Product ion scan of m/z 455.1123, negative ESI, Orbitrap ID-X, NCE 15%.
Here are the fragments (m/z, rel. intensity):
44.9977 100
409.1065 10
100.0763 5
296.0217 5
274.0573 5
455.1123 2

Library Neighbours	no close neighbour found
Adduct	[M+HCOO]-
Neutral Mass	410.1134
Formula	C19H23FN2O3S2
Fragments	409.1065 C19H22FN2O3S2-; 296.0217 C13H11FNO2S2-; 100.0763 C5H10NO-
Smiles	CC(C)(C)C(=O)NCCc1ccc(S(=O)(=O)N2CCc3cc(F)ccc32)s1
